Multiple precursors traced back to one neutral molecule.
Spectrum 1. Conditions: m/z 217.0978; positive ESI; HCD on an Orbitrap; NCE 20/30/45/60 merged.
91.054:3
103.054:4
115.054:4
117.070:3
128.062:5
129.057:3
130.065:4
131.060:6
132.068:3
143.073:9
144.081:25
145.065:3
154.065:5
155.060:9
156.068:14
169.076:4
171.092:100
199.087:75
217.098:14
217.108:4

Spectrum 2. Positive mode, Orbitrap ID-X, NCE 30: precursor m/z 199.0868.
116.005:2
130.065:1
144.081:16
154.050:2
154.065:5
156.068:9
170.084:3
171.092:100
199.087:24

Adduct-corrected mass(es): 216.0905 from 217.0978 as [M+H]+, 216.0901 from 199.0868 as [M+H-H2O]+.
Q: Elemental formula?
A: C12H12N2O2
Q: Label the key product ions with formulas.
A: from the [M+H]+ precursor, 199.087 C12H11N2O+; 171.092 C11H11N2+; 156.068 C10H8N2+; 155.060 C10H7N2+; 144.081 C10H10N+
Q: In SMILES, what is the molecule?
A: c12ccccc1c(C1CC1C(=O)O)nn2C
